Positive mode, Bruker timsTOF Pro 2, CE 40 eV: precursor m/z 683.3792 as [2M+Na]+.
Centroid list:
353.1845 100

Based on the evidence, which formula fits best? C19H26N2O3
